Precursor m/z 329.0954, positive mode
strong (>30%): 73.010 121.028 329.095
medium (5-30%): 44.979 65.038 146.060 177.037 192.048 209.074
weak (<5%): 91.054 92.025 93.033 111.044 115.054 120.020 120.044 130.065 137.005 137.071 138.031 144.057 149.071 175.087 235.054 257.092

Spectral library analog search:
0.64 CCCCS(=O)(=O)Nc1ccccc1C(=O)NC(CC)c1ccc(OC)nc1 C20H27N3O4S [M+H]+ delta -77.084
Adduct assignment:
[M+H]+
Molecular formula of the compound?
C17H16N2O3S
Fragment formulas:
209.074 C10H13N2OS+; 192.048 C10H10NOS+; 177.037 C10H9OS+; 146.060 C9H8NO+; 121.028 C7H5O2+; 73.010 C3H5S+; 65.038 C5H5+; 44.979 CHS+
Give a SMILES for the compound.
O=C(NN=Cc1cccc(OC2CSC2)c1)c1ccccc1O
Compound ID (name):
2-hydroxy-N'-[3-(3-thietanyloxy)benzylidene]benzohydrazide
Instrument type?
Orbitrap ID-X, MSn scans merged into one pseudo-MS2
Collision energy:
NCE 20/30/40/60 merged
